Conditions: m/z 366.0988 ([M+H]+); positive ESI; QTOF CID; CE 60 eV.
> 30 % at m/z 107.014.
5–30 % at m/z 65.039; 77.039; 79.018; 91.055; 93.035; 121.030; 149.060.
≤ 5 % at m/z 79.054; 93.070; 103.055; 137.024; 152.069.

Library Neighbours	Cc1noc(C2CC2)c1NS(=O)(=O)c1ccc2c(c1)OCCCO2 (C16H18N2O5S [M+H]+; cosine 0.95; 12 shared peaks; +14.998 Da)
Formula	C15H18F3NO4S
Fragments	152.069 C6H9F3N+; 93.070 C7H9+; 79.054 C6H7+; 79.018 C5H3O+; 77.039 C6H5+; 65.039 C5H5+
Diagnostic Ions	77.039 = phenyl
Smiles	O1CCCOc2ccc(S(=O)(=O)N3CCCC(C(F)(F)F)C3)cc21
